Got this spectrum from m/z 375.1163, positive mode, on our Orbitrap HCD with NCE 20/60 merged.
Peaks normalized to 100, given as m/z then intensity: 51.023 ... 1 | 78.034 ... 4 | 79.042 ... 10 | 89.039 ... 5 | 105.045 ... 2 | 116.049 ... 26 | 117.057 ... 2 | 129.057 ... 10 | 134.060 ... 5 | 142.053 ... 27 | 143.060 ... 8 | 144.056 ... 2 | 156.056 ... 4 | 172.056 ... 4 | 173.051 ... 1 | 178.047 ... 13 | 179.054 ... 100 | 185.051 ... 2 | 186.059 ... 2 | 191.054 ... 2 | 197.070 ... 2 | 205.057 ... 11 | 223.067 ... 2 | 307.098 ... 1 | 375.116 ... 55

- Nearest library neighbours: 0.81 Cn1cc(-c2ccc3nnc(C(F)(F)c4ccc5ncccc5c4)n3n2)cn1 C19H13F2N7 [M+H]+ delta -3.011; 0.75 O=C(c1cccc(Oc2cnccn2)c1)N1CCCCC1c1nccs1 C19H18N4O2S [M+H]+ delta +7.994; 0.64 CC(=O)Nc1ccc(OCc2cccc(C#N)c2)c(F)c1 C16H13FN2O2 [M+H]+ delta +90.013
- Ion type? [M+H]+
- Suggest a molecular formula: C20H12F2N6
- Product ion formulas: 179.054 C10H7F2N+; 178.047 C10H6F2N+; 78.034 C5H4N+
- Substructure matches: benzene ring; pyridine
- Which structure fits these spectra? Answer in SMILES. FC(F)(c1ccc2ncccc2c1)c1nnc2ccc(-c3ccncc3)nn12
